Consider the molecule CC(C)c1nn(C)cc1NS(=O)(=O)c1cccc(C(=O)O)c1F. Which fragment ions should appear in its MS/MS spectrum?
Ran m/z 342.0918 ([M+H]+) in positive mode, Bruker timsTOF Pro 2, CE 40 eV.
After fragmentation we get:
TALL: m/z 111.0793, 124.0871
MEDIUM: m/z 110.0713, 96.0556, 138.1033, 139.1111, 98.0845, 83.0606
Ion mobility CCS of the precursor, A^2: 173.5
